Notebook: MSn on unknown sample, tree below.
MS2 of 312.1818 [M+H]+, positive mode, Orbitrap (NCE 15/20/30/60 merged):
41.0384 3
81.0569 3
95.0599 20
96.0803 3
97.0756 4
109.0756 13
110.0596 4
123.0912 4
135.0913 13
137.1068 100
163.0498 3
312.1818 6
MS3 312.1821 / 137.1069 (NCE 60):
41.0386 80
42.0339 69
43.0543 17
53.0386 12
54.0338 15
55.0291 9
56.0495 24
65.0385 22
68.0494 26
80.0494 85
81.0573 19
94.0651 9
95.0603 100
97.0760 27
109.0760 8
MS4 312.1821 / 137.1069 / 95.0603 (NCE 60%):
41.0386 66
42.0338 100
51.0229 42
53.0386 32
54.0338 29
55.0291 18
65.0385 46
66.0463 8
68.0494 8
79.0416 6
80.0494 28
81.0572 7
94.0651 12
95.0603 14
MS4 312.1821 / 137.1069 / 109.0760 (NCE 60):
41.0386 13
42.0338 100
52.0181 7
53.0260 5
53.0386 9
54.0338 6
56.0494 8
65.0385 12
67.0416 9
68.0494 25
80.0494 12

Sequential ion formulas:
C17H22N5O+, minus C9H9N3O gives C8H13N2+, minus C3H6 gives C5H7N2+
C17H22N5O+, minus C9H9N3O gives C8H13N2+, minus C2H4 gives C6H9N2+
Formula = C17H21N5O
Smiles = CCCn1nc(C)cc1CN(C)C(=O)c1cn2ccccc2n1
